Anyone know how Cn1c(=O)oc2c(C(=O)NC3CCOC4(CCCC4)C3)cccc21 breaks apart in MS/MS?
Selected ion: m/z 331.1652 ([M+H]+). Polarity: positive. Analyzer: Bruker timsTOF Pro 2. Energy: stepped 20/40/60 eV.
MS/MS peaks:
| m/z | rel. int. |
|---|---|
| 95.0867 | 11 |
| 120.0454 | 21 |
| 139.1126 | 12 |
| 176.0354 | 100 |
| 193.0618 | 43 |
| 219.0770 | 21 |
| 249.0877 | 25 |
| 331.1659 | 17 |
CCS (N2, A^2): 180.1
